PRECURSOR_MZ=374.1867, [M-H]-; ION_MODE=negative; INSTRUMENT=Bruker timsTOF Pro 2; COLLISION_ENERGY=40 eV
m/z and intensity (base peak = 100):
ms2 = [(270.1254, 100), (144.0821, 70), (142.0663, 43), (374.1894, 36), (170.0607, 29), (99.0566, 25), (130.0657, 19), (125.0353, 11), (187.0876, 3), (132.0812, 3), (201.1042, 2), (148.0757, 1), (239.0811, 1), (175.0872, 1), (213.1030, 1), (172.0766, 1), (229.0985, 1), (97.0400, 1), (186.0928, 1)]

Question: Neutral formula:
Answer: C23H25N3O2
Question: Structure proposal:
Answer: Cc1ccc(CN2CCC(NC(=O)Cc3c[nH]c4c(C)cccc34)C2=O)cc1
Question: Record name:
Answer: 2-(7-methyl-1H-indol-3-yl)-N-{1-[(4-methylphenyl)methyl]-2-oxopyrrolidin-3-yl}acetamide
